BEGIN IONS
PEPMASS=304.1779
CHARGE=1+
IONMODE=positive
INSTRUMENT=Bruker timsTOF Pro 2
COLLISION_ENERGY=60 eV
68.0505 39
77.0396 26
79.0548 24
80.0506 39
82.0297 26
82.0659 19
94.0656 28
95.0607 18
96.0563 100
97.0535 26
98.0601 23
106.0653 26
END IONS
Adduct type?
[M+H]+
Theoretical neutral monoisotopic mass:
303.1695
Can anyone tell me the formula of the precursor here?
C15H22N5O2+
Major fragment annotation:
96.0563 C4H6N3+, 80.0506 C5H6N+, 68.0505 C4H6N+
Peak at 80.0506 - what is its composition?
C5H6N+
Loss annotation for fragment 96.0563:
C11H16N2O2
What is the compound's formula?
C15H21N5O2
Calc. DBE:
8
Functional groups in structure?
methoxy, tertiary amine, pyridine, pyrrolidine
Q: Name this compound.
3-{[(2S,4R)-4-methoxy-1-[(1-methyl-1H-1,2,3-triazol-5-yl)methyl]pyrrolidin-2-yl]methoxy}pyridine
Connectivity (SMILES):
COC1CC(COc2cccnc2)N(Cc2cnnn2C)C1
